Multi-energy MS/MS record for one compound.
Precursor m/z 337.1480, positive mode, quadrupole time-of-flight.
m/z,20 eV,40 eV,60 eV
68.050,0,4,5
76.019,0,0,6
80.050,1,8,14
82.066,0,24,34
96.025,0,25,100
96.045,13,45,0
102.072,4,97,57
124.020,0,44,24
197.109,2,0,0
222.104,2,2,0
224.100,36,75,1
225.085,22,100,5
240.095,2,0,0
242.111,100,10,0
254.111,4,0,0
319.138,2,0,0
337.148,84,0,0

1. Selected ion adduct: [M+H]+
2. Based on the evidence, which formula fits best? C16H18F2N4O2
3. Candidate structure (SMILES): Cc1oncc1CN1CC(F)CC1CNC(=O)c1ccc(F)cn1
